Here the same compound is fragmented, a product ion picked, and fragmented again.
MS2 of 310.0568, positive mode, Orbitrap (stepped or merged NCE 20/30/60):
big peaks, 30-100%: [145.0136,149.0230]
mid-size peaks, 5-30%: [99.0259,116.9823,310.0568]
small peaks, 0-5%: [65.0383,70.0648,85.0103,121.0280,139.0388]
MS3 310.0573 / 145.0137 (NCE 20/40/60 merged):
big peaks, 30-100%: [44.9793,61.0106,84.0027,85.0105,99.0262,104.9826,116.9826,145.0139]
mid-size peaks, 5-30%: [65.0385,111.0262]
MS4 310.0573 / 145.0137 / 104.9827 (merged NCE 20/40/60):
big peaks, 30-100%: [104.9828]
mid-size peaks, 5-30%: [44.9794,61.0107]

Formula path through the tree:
C14H16NO3S2+, minus C8H7NO3 gives C6H9S2+, minus C3H4 gives C3H5S2+
Adduct	[M+H-H2O]+
Formula	C14H17NO4S2
Smiles	O=C(NCC1(O)CSCCSC1)c1ccc2c(c1)OCO2
